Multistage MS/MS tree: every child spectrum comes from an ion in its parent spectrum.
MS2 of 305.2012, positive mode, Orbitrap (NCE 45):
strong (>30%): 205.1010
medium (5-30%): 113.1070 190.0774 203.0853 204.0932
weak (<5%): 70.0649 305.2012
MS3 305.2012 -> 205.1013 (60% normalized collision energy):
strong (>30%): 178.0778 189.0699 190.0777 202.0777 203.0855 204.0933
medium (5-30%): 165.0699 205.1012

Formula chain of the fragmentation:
C21H25N2+ -(C5H12N2)-> C16H13+
- Ion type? [M+H]+
- Which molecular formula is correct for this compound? C21H24N2
- Structure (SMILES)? CN1CCN(CC2c3ccccc3C=Cc3ccccc32)CC1
